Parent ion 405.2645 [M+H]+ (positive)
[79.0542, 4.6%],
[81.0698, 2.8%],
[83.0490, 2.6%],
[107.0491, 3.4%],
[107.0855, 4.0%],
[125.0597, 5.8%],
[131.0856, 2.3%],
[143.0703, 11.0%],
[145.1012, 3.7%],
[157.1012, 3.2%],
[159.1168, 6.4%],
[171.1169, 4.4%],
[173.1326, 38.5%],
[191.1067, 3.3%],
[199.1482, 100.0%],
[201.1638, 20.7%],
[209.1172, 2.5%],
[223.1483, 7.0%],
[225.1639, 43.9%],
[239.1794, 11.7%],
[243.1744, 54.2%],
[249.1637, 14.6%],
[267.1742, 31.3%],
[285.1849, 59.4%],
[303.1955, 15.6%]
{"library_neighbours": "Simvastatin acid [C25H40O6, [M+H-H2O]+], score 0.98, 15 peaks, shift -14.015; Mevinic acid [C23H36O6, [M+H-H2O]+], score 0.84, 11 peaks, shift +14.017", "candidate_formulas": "C25H40S2 (+0.2 ppm), C17H36N6O3S (+0.7 ppm), C24H36O5 (+2.3 ppm), C13H35F2N8O2P (-4.1 ppm), C19H37ClN4O3 (+4.5 ppm); 20 CHNOPSFCl formulas within 5 ppm", "formula": "C24H36O5", "precursor_ion": "C24H37O5+", "fragments": "303.1955 C19H27O3+; 285.1849 C19H25O2+; 267.1742 C19H23O+; 243.1744 C17H23O+; 225.1639 C17H21+; 201.1638 C15H21+; 199.1482 C15H19+; 173.1326 C13H17+", "rdbe": "7", "smiles": "CCC(C)C(=O)OC1CC(C)C=C2C=CC(C)C(CCC3CC(O)CC(=O)O3)C21", "name": "lovastatin", "instrument": "Orbitrap ID-X", "collision_energy": "NCE 15%"}
